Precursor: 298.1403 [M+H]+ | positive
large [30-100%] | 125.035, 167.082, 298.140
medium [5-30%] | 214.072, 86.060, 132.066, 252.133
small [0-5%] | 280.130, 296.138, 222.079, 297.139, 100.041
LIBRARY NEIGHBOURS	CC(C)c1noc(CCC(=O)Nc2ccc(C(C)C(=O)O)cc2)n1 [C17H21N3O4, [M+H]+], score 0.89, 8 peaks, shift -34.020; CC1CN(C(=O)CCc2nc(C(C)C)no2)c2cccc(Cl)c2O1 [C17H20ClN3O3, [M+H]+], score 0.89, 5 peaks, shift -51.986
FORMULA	C13H19N3O5
SMILES	n1c(C(C)C)noc1CCC(=O)N1CCOCC1C(=O)O
INSTRUMENT	Bruker timsTOF Pro 2
COLLISION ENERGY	20 eV
CCS	165.2
